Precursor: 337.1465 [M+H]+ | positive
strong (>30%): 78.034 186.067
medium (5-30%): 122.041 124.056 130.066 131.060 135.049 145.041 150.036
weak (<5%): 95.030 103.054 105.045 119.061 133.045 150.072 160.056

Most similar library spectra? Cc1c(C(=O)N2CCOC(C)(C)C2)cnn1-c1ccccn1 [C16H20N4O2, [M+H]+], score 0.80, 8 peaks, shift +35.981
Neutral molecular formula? C19H17FN4O
Peak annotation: 186.067 C10H8N3O+; 150.036 C8H5FNO+; 78.034 C5H4N+
Going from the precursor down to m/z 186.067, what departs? C9H10FN
Any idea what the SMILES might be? Cc1c(C(=O)N2CCCc3cccc(F)c32)cnn1-c1ccccn1
Identify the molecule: 8-fluoro-1-[5-methyl-1-(pyridin-2-yl)-1H-pyrazole-4-carbonyl]-1,2,3,4-tetrahydroquinoline
MS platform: Bruker timsTOF Pro 2
CE: 60 eV
CCS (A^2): 176.2
